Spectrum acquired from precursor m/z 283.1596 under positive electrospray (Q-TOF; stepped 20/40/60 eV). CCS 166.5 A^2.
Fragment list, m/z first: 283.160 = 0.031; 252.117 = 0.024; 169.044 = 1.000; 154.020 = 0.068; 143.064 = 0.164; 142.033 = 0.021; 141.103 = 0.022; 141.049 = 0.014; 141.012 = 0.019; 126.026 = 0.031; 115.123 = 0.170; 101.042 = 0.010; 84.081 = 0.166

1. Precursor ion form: [M+H]+
2. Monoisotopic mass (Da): 282.1514
3. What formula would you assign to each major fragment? 169.044 C7H9N2OS+, 154.020 C6H6N2OS+, 143.064 C6H11N2S+, 115.123 C6H15N2+, 84.081 C5H10N+
4. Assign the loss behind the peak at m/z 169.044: C6H14N2
5. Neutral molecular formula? C13H22N4OS
6. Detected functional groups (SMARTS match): secondary amine; urea; pyrrolidine; thiazole
7. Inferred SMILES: CCc1nc(NC(=O)N2CCCC2CNC)sc1C
